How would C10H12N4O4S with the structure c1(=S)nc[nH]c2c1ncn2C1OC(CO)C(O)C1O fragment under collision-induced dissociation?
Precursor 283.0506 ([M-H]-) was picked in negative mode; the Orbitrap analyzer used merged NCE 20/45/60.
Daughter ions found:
57.9753:8 92.0251:17 123.9973:5 151.0083:100 283.0495:86
